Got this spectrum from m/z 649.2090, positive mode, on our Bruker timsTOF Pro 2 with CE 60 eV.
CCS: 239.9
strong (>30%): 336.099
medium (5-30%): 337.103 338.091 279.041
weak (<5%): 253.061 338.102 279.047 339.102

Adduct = [2M+Na]+
Neutral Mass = 313.1096
Formula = C13H19N3O4S
Precursor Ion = C26H38N6NaO8S2+
Fragments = 253.061 C9H14N2NaO3S+
Groups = methoxy, sulfonamide, urea, benzene ring
Smiles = C=CCNC(=O)NCCc1ccc(OC)c(S(N)(=O)=O)c1
